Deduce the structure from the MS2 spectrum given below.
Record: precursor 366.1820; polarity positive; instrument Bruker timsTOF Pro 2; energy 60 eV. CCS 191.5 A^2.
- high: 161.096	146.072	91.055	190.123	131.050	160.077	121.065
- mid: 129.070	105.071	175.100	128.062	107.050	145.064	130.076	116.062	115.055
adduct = [M+H]+
formula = C21H23N3O3
smiles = COc1ccc(-c2nc(CN3CCc4cccc(OC)c4CC3)no2)cc1
